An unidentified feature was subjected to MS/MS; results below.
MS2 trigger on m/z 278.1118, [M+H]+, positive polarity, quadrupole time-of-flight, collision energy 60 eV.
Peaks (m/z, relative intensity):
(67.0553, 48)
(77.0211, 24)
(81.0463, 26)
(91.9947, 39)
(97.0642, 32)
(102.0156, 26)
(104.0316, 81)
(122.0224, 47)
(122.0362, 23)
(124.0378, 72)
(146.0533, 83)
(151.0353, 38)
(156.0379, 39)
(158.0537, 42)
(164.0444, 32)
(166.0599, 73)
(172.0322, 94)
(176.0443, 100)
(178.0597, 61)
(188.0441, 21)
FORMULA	C11H14F3N3O2
SMILES	Cn1nc(NC(=O)C2CCCOC2)cc1C(F)(F)F
